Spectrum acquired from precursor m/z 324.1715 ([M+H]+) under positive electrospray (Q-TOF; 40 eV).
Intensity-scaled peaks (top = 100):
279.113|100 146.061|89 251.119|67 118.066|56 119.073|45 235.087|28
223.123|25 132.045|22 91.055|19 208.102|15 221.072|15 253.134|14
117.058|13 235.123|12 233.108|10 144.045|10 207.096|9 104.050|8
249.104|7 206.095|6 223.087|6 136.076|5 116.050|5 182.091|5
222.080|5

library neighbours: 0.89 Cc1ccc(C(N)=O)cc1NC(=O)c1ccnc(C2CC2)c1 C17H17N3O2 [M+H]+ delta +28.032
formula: C19H21N3O2
neutral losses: C2H7N (dimethylamine or ethylamine) to 279.113
smiles: C1CC1c1cc(C(=O)Nc2cc(C(=O)NCC)ccc2C)ccn1
